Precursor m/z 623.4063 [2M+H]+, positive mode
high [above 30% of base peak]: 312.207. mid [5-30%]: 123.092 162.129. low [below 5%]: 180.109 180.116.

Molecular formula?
C19H25N3O
Output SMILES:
Cc1[nH]nc(C)c1C(C)C(=O)N1CC(CC)(c2ccccc2)C1
Instrument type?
Bruker timsTOF Pro 2
Energy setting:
stepped 20/40/60 eV
CCS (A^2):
266.7
